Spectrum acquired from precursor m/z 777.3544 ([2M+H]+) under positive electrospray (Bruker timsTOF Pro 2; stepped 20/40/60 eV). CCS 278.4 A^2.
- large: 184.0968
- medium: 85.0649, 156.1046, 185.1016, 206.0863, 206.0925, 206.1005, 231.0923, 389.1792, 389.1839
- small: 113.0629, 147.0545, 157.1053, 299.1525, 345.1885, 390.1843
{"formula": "C19H24N4O5", "precursor_ion": "C38H49N8O10+", "fragments": "206.0925 C10H12N3O2+; 184.0968 C9H14NO3+; 147.0545 C8H7N2O+; 85.0649 C5H9O+", "rdbe": "10", "smiles": "Cc1nc(COc2ccc(NC(=O)C(C)NC(=O)C3CCOCC3)cc2)no1", "name": "N-{4-[(5-methyl-1,2,4-oxadiazol-3-yl)methoxy]phenyl}-2-[(oxan-4-yl)formamido]propanamide"}
